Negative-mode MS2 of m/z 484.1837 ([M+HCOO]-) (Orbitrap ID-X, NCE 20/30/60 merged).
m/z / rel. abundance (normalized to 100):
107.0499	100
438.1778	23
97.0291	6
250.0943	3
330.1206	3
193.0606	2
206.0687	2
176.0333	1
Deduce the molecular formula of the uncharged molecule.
C22H25N5O5
What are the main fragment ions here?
438.1778 C22H24N5O5-; 250.0943 C10H12N5O3-; 107.0499 C7H7O-
Notes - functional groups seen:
alcohol, benzene ring, furan, imidazole, pyrimidine
Structure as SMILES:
Cc1ccccc1OCC(O)Cn1c(NCc2ccco2)nc2c1c(=O)n(C)c(=O)n2C
